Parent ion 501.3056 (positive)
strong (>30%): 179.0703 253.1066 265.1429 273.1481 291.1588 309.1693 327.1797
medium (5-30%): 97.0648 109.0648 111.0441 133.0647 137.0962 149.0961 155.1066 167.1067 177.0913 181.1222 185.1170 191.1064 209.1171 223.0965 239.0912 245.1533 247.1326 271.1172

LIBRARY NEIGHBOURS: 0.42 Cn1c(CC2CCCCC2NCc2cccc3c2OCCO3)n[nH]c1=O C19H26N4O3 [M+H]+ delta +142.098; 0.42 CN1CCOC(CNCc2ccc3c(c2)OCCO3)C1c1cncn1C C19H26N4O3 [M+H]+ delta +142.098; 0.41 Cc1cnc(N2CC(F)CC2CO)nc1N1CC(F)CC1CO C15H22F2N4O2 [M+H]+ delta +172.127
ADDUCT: [M+H]+
NEUTRAL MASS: 500.2985
CANDIDATE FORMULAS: C26H44O9 (-0.4 ppm), C19H41FN6O8 (+2.7 ppm), C24H49FO5S2 (-4.4 ppm); 68 CHNOPSFCl formulas within 5 ppm
FORMULA: C26H44O9
CLASS: Fatty Acyls / Fatty acids and conjugates
GROUPS: carboxylic acid, ester, alcohol, epoxide, long alkyl chain
NAME: Mupirocin
SMILES: CC(=CC(=O)OCCCCCCCCC(=O)O)CC1OCC(CC2OC2C(C)C(C)O)C(O)C1O
REPORTED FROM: Pseudomonas fluorescens
INSTRUMENT: Orbitrap ID-X
COLLISION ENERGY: NCE 20%
